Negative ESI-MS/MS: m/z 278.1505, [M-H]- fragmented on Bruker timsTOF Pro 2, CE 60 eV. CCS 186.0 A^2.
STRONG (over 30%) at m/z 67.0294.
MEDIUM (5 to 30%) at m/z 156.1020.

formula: C14H21N3O3
rdbe: 6
smiles: O=C(O)CCC1CCCN(C(=O)CCn2ccnc2)C1
